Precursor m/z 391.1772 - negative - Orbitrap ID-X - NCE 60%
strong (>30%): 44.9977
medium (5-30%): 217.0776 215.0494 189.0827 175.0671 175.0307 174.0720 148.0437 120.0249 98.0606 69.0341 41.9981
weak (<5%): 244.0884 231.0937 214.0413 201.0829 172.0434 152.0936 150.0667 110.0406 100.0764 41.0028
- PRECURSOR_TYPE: [M+HCOO]-
- Possible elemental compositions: C14H19FN10 (+3.4 ppm), C10H24F2N6O5 (+4.0 ppm), C18H23FN4O2 (-4.4 ppm); 22 CHNOPSFCl formulas within 5 ppm
- Formula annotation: C18H23FN4O2
- Fragment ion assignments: 189.0827 C11H10FN2-; 174.0720 C11H9FN-; 98.0606 C5H8NO-; 69.0341 C4H5O-; 41.9981 CNO-
- Informative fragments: 41.9981 = cyanate
- Proposed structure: CCCc1c(NC(=O)N2CCC(O)CC2)cnn1-c1cccc(F)c1
